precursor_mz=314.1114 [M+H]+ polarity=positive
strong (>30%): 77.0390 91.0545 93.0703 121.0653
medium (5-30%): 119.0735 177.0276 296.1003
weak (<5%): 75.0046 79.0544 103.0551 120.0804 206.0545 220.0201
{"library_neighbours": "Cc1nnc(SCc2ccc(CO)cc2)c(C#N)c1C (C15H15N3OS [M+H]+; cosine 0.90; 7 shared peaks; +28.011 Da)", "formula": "C14H14F3N3O2", "fragments": "177.0276 C6H4F3N2O+; 121.0653 C8H9O+; 93.0703 C7H9+; 91.0545 C7H7+; 77.0390 C6H5+", "diagnostic_ions": "91.0545 = benzyl/tropylium; 77.0390 = phenyl", "groups": "amide; alcohol; benzene ring; pyrazole; trifluoromethyl", "smiles": "Cc1c(C(F)(F)F)n[nH]c1C(=O)NCc1ccc(CO)cc1", "instrument": "Bruker timsTOF Pro 2", "collision_energy": "20/40/60 eV combined", "ccs": "170.9"}
